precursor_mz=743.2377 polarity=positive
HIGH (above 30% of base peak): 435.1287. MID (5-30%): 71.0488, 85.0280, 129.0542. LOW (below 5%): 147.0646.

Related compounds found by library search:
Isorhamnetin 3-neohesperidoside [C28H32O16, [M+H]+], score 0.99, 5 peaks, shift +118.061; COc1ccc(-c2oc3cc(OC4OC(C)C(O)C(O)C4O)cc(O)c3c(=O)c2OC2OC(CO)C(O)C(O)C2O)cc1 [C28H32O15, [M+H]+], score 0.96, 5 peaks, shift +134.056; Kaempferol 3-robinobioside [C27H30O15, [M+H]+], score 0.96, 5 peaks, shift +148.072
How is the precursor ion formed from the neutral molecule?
[M+H]+
Formula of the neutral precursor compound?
C33H42O19
State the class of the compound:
Phenylpropanoids and polyketides > Flavonoids > Flavonoid glycosides
Compound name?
Troxerutin
Structural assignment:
CC1OC(OCC2OC(Oc3c(-c4ccc(OCCO)c(OCCO)c4)oc4cc(OCCO)cc(O)c4c3=O)C(O)C(O)C2O)C(O)C(O)C1O
Instrument:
Orbitrap ID-X
Collision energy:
NCE 15
